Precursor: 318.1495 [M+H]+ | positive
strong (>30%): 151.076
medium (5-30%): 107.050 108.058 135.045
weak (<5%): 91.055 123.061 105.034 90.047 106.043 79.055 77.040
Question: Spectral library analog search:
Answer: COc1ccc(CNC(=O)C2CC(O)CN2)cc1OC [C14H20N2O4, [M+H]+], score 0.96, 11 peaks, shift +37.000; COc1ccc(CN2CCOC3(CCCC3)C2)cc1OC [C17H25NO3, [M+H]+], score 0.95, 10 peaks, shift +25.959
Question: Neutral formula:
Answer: C18H20FNO3
Question: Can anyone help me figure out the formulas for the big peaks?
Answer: 123.061 C8H8F+, 107.050 C7H7O+, 105.034 C7H5O+
Question: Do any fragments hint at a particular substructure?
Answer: 107.050 = hydroxybenzyl
Question: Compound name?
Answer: N-[(3,4-dimethoxyphenyl)methyl]-3-(2-fluorophenyl)propanamide
Question: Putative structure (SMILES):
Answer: COc1ccc(CNC(=O)CCc2ccccc2F)cc1OC
Question: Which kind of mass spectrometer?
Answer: Bruker timsTOF Pro 2
Question: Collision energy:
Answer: stepped 20/40/60 eV
Question: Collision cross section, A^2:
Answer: 173.7
